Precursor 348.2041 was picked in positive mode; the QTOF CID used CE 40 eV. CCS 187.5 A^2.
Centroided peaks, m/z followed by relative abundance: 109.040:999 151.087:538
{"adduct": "[M+H]+", "candidate_formulas": "C17H25N5O3 (+3.1 ppm), C17H25F4N3 (-4.7 ppm), C11H26N9O2P (+6.1 ppm); 24 CHNOPSFCl formulas within 10 ppm", "formula": "C17H25N5O3", "rdbe": "8", "groups": "amide; morpholine; pyrazole", "smiles": "Cc1c(C(=O)N2CCOCC2c2nnc(C(C)C)o2)cnn1C(C)C"}
